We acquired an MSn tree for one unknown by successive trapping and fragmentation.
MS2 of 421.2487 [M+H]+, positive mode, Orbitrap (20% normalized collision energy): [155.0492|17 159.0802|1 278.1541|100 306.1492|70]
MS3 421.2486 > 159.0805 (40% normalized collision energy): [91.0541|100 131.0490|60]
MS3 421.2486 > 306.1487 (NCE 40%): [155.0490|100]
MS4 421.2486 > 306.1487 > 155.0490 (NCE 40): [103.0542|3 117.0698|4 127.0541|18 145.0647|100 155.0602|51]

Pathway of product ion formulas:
C26H33N2O3+ -(C15H22N2O2)-> C11H11O+
C26H33N2O3+ -(C6H13NO)-> C20H20NO2+ -(C9H13NO)-> C11H7O+
1. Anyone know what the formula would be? C26H32N2O3
2. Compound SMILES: C1CCC2CC(C(=O)N3CCCC(O)CC3)N(C(=O)c3ccc4ccccc4c3)C2C1
